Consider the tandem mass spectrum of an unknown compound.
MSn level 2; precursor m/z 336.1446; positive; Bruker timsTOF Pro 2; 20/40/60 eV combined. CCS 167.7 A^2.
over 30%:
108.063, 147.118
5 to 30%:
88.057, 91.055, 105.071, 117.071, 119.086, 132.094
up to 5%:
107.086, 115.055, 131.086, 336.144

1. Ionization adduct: [M+H]+
2. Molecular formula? C15H23F2NO3S
3. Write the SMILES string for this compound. Cc1c(C)c(C)c(S(=O)(=O)N(CCO)CC(F)F)c(C)c1C
